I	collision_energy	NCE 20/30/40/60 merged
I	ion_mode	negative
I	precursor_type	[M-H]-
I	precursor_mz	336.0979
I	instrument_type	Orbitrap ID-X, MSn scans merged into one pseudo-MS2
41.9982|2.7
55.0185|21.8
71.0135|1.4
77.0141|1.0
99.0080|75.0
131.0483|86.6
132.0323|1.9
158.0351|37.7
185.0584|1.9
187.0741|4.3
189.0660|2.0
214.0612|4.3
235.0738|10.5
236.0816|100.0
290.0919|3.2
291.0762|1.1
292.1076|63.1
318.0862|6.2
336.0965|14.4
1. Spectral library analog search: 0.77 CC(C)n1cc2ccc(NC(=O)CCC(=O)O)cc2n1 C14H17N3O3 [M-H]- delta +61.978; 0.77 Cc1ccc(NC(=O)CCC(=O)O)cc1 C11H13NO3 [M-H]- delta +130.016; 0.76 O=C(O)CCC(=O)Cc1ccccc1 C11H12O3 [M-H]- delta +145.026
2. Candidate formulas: C8H21F2N5O3S2 (-0.6 ppm), C11H17F6N3S (+1.3 ppm), C18H18ClF2NO (+2.0 ppm), C18H15N3O4 (-3.2 ppm), C11H20N3O7P (+3.8 ppm); 35 CHNOPSFCl formulas within 5 ppm
3. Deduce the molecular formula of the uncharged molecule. C18H15N3O4
4. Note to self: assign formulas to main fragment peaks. 236.0816 C14H10N3O-; 131.0483 C7H5N3-; 99.0080 C4H3O3-
5. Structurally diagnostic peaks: 41.9982 = cyanate
6. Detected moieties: carboxylic acid, amide, benzene ring, pyrazole
7. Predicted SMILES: O=C(O)CCC(=O)Nc1ccc2c(cnn2C(=O)c2ccccc2)c1
